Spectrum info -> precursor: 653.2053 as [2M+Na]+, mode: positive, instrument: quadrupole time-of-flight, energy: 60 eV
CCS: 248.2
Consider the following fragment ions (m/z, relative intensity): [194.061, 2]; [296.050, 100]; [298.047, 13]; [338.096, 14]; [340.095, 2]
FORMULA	C13H21N3O2S2
SMILES	CC(C)Oc1nnc(SCC(=O)N2CCCCCC2)s1
